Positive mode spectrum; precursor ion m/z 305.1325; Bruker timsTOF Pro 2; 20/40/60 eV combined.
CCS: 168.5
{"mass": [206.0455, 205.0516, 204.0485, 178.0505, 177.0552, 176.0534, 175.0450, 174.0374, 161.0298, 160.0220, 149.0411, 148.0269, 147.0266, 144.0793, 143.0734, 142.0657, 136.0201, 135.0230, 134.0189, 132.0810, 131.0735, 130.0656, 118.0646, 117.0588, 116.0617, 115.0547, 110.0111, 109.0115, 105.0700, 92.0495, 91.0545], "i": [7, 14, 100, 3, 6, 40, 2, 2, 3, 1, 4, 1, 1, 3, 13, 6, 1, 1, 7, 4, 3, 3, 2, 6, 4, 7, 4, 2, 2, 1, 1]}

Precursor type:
[M+H]+
What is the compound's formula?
C16H20N2O2S
Structure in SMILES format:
C1CC(NC(=O)c2c(-n3cccc3)sc(C)c2C)CCO1
